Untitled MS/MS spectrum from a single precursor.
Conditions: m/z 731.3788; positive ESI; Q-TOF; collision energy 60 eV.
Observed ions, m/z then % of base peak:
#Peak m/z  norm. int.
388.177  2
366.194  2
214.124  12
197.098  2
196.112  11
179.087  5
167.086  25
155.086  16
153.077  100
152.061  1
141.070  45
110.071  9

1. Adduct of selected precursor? [2M+H]+
2. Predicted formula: C20H23N5O2
3. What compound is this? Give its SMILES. c1cccc2c(COC3CN(C(=O)NCc4nncn4CC)C3)cccc12
4. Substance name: N-[(4-ethyl-4H-1,2,4-triazol-3-yl)methyl]-3-[(naphthalen-1-yl)methoxy]azetidine-1-carboxamide
